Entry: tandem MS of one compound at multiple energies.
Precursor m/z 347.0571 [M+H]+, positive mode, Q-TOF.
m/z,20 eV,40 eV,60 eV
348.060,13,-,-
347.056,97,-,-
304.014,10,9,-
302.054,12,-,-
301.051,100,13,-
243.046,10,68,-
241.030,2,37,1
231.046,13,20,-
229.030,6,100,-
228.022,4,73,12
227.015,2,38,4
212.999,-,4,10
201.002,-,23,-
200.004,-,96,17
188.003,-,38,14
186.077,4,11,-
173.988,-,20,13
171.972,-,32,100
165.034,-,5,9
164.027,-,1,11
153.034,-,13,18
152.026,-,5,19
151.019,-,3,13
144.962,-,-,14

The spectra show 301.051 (C13H15Cl2N2O2+) as the strongest signal at low energy, with 171.972 (C7H4Cl2N+) taking its place at high energy.
1. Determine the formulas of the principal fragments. 304.014 C12H12Cl2NO4+; 301.051 C13H15Cl2N2O2+; 243.046 C11H13Cl2N2+; 241.030 C11H11Cl2N2+; 231.046 C10H13Cl2N2+; 229.030 C10H11Cl2N2+; 227.015 C10H9Cl2N2+; 212.999 C9H7Cl2N2+
2. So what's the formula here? C14H16Cl2N2O4
3. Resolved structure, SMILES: O=C(O)COCC(=O)N1CCN(c2ccc(Cl)cc2Cl)CC1
4. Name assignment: 2-{2-[4-(2,4-dichlorophenyl)piperazin-1-yl]-2-oxoethoxy}acetic acid
